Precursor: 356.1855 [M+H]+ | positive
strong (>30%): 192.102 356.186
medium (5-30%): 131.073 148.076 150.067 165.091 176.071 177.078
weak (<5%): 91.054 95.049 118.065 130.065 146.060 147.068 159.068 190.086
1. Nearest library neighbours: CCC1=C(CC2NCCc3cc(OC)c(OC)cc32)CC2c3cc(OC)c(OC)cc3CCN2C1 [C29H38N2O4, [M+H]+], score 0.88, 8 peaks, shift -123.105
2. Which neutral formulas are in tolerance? C19H27F2NOS (+0.2 ppm), C21H25NO4 (-0.4 ppm), C15H26N5O3P (+2.5 ppm); 22 CHNOPSFCl formulas within 5 ppm
3. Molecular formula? C21H25NO4
4. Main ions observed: 192.102 C11H14NO2+, 177.078 C10H11NO2+, 176.071 C10H10NO2+, 148.076 C9H10NO+, 131.073 C9H9N+
5. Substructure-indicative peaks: 91.054 = benzyl/tropylium
6. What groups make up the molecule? methoxy, tertiary amine, benzene ring
7. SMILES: c1(OC)ccc2c(c1OC)CN1CCc3cc(OC)c(OC)cc3C1C2
8. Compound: Rotundine
9. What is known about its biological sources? Corydalis cava, Stephania venosa, Corydalis yanhusuo, Corydalis pallida and others
10. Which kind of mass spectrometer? Orbitrap ID-X, MSn scans merged into one pseudo-MS2
11. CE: NCE 20/40/45/60 merged
